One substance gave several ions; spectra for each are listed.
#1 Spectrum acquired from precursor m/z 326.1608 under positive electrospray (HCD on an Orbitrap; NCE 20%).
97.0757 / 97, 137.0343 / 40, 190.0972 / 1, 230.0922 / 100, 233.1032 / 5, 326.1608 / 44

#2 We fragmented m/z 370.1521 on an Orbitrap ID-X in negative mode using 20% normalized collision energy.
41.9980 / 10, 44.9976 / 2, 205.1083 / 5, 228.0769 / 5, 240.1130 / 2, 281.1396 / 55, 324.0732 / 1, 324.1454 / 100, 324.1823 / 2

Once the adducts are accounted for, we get 325.1535 from 326.1608 as [M+H]+; 325.1539 from 370.1521 as [M+HCOO]-.
Which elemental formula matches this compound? C17H19N5O2. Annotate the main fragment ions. from the [M+HCOO]- precursor, 324.1454 C17H18N5O2-, 281.1396 C16H17N4O-, 228.0769 C12H10N3O2-, 41.9980 CNO-. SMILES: n1(C)cc(C2NC(=O)NC(C)=C2C(=O)Nc2ccccc2)c(C)n1.
